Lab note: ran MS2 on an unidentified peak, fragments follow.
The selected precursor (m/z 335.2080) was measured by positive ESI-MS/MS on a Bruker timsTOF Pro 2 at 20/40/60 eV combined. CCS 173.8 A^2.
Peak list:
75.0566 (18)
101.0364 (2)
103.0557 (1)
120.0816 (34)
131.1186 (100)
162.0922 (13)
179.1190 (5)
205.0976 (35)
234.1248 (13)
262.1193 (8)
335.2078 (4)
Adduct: [M+H]+
Formula: C17H26N4O3
Name: N-tert-butyl-2-({[2-(4-acetamidophenyl)ethyl]carbamoyl}amino)acetamide
Smiles: CC(=O)Nc1ccc(CCNC(=O)NCC(=O)NC(C)(C)C)cc1
